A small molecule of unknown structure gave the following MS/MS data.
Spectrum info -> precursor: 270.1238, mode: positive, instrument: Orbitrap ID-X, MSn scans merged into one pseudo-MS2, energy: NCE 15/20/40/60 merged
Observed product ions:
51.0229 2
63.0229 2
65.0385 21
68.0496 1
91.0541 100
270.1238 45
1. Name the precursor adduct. [M+H]+
2. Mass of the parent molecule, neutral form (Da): 269.1164
3. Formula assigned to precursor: C15H16N3O2+
4. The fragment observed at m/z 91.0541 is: C7H7+
5. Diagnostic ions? 91.0541 = benzyl/tropylium
6. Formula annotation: C15H15N3O2
7. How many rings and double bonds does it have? 10
8. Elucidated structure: n1c(C(=O)NCc2ccccc2)cc(=O)[nH]c1C1CC1
